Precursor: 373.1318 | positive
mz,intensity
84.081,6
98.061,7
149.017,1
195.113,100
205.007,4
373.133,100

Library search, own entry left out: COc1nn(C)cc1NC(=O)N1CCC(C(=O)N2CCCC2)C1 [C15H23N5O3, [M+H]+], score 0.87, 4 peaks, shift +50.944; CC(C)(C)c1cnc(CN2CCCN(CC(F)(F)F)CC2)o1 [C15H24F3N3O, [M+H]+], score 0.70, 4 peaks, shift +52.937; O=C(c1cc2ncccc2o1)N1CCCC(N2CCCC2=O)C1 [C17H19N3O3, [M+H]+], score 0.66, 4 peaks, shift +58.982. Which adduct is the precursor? [M+H]+. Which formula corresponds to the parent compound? C20H21ClN2O3. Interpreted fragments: 195.113 C10H15N2O2+, 98.061 C5H8NO+, 84.081 C5H10N+. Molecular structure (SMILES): O=C(c1ccc(-c2ccccc2Cl)o1)N1CCC(C(=O)N2CCCC2)C1. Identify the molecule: 1-[5-(2-chlorophenyl)furan-2-carbonyl]-3-(pyrrolidine-1-carbonyl)pyrrolidine. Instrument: Bruker timsTOF Pro 2. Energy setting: 20 eV. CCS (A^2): 189.9.
